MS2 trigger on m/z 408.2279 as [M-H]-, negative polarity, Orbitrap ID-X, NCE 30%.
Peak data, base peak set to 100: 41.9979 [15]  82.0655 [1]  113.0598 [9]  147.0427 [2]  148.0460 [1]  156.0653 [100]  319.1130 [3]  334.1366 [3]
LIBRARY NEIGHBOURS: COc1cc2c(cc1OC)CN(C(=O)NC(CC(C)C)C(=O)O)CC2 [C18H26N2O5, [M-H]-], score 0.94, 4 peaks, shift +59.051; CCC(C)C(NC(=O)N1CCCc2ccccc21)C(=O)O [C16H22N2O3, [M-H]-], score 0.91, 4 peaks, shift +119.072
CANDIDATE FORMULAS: C19H32ClN7O (-1.2 ppm), C16H35N5O5S (-1.7 ppm), C24H31N3O3 (-3.3 ppm); 26 CHNOPSFCl formulas within 5 ppm
FORMULA: C24H31N3O3
GROUPS: carboxylic acid, tertiary amine, urea, benzene ring, piperazine
SMILES: CCC(C)C(NC(=O)N1CCN(C(c2ccccc2)c2ccccc2)CC1)C(=O)O
